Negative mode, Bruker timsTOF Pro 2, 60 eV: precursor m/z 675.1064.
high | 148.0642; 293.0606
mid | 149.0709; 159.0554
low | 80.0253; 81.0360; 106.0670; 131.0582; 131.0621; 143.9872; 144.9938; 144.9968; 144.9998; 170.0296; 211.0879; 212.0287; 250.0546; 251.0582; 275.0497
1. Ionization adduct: [2M-H]-
2. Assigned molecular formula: C14H14N2O6S
3. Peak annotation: 275.0497 C13H11N2O3S-; 149.0709 C8H9N2O-; 148.0642 C8H8N2O-; 131.0621 C8H7N2-
4. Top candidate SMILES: Cc1cccc(C(N)=O)c1NS(=O)(=O)c1cc(C(=O)O)oc1C
5. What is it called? 4-[(2-carbamoyl-6-methylphenyl)sulfamoyl]-5-methylfuran-2-carboxylic acid
